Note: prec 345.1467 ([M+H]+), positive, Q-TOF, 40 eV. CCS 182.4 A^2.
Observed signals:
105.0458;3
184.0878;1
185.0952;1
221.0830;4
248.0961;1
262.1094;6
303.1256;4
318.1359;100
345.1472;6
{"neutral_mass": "344.1386", "precursor_ion": "C19H17N6O+", "formula": "C19H16N6O", "rdbe": "15", "groups": "benzene ring; pyridine; pyrimidine", "smiles": "Cc1nc(-c2cccnc2)nc(Oc2ccc(-n3cncn3)cc2)c1C"}
